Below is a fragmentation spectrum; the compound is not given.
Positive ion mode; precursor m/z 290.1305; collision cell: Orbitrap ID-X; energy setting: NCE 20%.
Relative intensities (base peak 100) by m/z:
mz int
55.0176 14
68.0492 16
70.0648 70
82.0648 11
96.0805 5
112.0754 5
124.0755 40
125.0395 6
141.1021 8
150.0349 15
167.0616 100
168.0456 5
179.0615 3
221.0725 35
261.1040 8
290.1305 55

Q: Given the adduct [M+H]+, what is the neutral mass? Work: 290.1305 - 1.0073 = 289.1232 Da.
Within 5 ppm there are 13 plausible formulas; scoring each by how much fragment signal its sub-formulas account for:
C16H20NO2P +0.2 ppm, 90%
C17H20ClNO -0.4 ppm, 90%
C15H16FN3O2 +2.0 ppm, 100%
C12H17F2N3O3 -2.0 ppm, 84%
C13H21FNO3P -3.8 ppm, 83%
The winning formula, C15H16FN3O2, shows a +2.0 ppm deviation and RDBE 9.
My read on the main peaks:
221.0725 C11H10FN2O2+, loss of C4H7N
167.0616 C8H8FN2O+, loss of C7H9NO
82.0648 C5H8N+, loss of C10H9FN2O2
70.0648 C4H8N+, loss of C11H9FN2O2; pyrrolinium (proline/pyrrolidine immonium)
68.0492 C4H6N+, loss of C11H11FN2O2
Substructure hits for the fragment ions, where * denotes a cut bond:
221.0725 *CC(*)c1nc(COc2ccc(F)cc2)no1
82.0648 *CC1(*)CCNC1
70.0648 *C1(*)CCNC1
68.0492 *C1(*)CCNC1
What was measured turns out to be N1CCC2(C1)CC2c1nc(COc2ccc(F)cc2)no1, i.e. C15H16FN3O2.
